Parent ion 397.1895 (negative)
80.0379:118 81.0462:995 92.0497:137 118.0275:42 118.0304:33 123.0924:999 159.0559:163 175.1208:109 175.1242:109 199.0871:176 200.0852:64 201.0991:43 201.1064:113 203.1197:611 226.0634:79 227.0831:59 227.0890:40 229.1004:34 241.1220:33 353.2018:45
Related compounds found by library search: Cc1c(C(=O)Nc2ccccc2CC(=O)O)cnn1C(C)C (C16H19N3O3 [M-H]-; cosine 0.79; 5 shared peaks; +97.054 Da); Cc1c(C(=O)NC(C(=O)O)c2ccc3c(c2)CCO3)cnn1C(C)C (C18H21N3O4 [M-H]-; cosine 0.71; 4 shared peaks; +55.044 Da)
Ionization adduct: [M-H]-
Neutral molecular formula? C21H26N4O4
Which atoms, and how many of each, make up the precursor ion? C21H25N4O4-
IHD? 11
Inferred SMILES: Cc1nn(C(C)C)cc1C(=O)Nc1cccc(C(=O)N2CCCCC2C(=O)O)c1
Instrument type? Bruker timsTOF Pro 2
Which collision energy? 60 eV
Collision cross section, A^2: 199.4
